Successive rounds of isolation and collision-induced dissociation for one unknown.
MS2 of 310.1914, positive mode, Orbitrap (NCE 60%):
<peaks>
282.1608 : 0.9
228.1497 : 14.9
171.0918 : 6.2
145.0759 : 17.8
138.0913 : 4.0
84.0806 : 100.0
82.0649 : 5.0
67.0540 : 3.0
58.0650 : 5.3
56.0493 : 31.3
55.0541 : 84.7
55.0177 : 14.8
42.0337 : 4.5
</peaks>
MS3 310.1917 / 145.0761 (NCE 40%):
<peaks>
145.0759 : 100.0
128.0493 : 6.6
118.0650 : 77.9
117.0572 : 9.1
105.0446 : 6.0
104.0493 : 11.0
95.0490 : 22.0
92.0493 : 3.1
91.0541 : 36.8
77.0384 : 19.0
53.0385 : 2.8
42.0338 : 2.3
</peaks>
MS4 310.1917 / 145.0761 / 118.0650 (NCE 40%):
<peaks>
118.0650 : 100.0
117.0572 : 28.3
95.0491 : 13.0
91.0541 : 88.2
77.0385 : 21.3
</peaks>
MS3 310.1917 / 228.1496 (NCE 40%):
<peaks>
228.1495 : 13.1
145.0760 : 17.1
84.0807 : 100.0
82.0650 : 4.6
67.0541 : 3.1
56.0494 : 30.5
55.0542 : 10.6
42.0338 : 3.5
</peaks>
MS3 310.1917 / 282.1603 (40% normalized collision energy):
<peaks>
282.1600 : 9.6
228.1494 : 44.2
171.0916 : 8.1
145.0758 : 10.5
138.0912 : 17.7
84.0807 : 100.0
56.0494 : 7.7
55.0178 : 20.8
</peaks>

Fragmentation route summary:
C19H24N3O+, minus C10H15NO gives C9H9N2+, minus CHN gives C8H8N+
C19H24N3O+, minus C5H6O gives C14H18N3+
C19H24N3O+, minus C2H4 gives C17H20N3O+
Q: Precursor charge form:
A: [M+H]+
Q: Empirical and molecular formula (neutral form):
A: C19H23N3O
Q: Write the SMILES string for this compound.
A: O=C(C1CCC1)N1CCC(c2cnn(-c3ccccc3)c2)CC1
Q: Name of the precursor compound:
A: 1-CYCLOBUTANECARBONYL-4-(1-PHENYL-1H-PYRAZOL-4-YL)PIPERIDINE
